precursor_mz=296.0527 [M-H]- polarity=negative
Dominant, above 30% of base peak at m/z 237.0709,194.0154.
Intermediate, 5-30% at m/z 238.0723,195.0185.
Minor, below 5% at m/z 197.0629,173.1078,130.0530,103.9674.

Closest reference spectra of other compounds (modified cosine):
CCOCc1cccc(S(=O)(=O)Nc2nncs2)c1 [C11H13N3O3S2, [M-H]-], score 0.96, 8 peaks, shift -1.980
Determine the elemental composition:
C12H15N3O2S2
Structure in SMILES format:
CC(C)Cc1ccc(S(=O)(=O)Nc2nncs2)cc1
MS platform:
Bruker timsTOF Pro 2
Collision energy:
40 eV
Collision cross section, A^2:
169.9
